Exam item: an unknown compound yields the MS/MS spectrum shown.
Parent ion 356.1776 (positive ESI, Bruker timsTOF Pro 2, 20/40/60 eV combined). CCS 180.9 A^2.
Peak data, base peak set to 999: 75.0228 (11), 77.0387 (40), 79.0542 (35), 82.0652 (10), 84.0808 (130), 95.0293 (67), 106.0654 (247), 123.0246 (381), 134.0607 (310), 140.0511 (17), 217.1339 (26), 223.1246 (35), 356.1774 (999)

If [M+H]+ is correct, the neutral compound is 356.1776 - 1.0073 = 355.1703 Da.
10 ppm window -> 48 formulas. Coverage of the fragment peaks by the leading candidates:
C13H22FN9S +0.1 ppm, 100%
C17H23F2N3O3 -1.2 ppm, 100%
C20H22FN3O2 +2.0 ppm, 100%
C20H25N3OS -4.3 ppm, 100%
No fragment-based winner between C20H22FN3O2 and C13H22FN9S; C20H22FN3O2 is assigned (+2.0 ppm, RDBE 11).
Product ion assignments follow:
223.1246 C12H16FN2O+, loss of C8H7NO
123.0246 C7H4FO+, loss of C13H19N3O
106.0654 C7H8N+, loss of C13H15FN2O2
95.0293 C6H4F+, loss of C14H19N3O2
84.0808 C5H10N+, loss of C15H13FN2O2; tetrahydropyridinium (piperidine type)
79.0542 C6H7+, loss of C14H16FN3O2
77.0387 C6H5+, loss of C14H18FN3O2; phenyl
Bond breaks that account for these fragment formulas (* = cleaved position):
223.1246 *N1CCC(NC(=O)c2ccccc2F)CC1
123.0246 *C(=O)c1ccccc1F
106.0654 *Cc1ccc(C)nc1
95.0293 *c1ccccc1F
This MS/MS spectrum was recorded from Cc1ccc(CC(=O)N2CCC(NC(=O)c3ccccc3F)CC2)cn1, which has the formula C20H22FN3O2.
